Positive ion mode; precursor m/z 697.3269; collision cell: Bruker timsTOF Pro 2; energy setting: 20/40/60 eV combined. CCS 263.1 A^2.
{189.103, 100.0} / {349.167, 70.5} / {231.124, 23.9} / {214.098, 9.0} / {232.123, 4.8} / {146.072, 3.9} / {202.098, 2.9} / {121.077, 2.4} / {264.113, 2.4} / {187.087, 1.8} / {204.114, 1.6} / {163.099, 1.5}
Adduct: [2M+H]+
Formula: C20H20N4O2
Groups: amide; aniline nitrogen; benzene ring
Smiles: O=C(Nc1ccc(NCc2noc(Cc3ccccc3)n2)cc1)C1CC1
